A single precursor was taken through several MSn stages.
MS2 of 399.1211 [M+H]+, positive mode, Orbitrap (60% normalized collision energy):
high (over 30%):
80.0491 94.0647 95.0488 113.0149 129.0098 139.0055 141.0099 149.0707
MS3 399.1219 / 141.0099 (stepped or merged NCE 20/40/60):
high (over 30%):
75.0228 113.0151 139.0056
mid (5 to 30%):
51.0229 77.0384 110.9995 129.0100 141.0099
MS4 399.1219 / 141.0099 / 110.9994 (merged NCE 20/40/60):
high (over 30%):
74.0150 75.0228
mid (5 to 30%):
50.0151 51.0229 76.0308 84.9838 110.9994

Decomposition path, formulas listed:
C20H20ClN4O3+, minus C13H14N4O2 gives C7H6ClO+, minus CH2O gives C6H4Cl+
1. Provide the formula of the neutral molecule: C20H19ClN4O3
2. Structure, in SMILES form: O=C(COc1ccc(Cl)cc1)N1CC(n2cc(COc3ccccc3)nn2)C1
